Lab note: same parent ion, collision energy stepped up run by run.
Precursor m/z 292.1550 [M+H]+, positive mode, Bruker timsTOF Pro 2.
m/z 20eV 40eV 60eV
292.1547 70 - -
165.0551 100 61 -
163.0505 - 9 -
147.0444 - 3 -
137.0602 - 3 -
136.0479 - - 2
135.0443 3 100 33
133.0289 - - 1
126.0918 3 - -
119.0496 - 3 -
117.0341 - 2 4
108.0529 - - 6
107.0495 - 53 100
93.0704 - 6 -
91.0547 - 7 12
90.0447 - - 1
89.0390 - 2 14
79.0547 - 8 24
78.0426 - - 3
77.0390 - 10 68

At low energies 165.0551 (C9H9O3+) dominates the spectrum; 107.0495 (C7H7O+) does so at high energies.
{"formula": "C16H21NO4", "smiles": "C1COC2CCCC2N1Cc1cc(C(=O)O)ccc1OC", "name": "rac-3-{[(4aR,7aS)-octahydrocyclopenta[b][1,4]oxazin-4-yl]methyl}-4-methoxybenzoic acid"}
